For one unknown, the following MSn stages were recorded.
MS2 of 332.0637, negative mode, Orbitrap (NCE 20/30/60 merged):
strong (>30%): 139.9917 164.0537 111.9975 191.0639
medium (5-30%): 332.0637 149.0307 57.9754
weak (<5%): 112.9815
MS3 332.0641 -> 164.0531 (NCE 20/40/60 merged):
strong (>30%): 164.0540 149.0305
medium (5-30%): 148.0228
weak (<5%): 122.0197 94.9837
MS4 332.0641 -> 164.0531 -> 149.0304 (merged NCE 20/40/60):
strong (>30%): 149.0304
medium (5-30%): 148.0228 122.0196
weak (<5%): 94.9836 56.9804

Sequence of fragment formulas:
C14H14N5OS2- -(C5H4N4OS)-> C9H10NS- -(CH3)-> C8H7NS-
adduct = [M-H]-
formula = C14H15N5OS2
smiles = CC1CCc2c(sc(NC(=O)CSc3ncn[nH]3)c2C#N)C1
